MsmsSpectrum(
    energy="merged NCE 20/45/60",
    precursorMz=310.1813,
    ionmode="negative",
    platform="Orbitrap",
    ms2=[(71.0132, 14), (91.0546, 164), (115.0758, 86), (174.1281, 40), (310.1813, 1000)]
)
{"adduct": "[M-H]-", "formula": "C20H25NO2", "name": "N,N-dibenzylleucine", "smiles": "CC(C)CC(C(=O)O)N(Cc1ccccc1)Cc1ccccc1"}
